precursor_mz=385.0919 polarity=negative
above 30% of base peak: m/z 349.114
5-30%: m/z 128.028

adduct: [M+Cl]-
formula: C16H19FN4O2S
smiles: CCc1nnc(NC(=O)NC2(c3ccc(F)cc3)CCOCC2)s1
instrument: Orbitrap ID-X
collision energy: 15% (normalized)
